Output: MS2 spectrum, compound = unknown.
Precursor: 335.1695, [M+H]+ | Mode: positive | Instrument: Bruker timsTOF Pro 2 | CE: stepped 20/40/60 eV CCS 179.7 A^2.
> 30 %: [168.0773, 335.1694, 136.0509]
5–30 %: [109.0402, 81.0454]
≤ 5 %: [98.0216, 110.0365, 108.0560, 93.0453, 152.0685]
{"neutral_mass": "334.1617", "precursor_ion": "C14H22F3N4O2+", "fragments": "168.0773 C7H10N3O2+, 136.0509 C6H6N3O+, 109.0402 C5H5N2O+", "formula": "C14H21F3N4O2", "rdbe": "5", "groups": "methoxy, urea, piperidine, pyrazole, trifluoromethyl", "name": "rac-(2R,4S)-N-[1-(2-methoxyethyl)-1H-pyrazol-4-yl]-4-methyl-2-(trifluoromethyl)piperidine-1-carboxamide", "smiles": "COCCn1cc(NC(=O)N2CCC(C)CC2C(F)(F)F)cn1"}
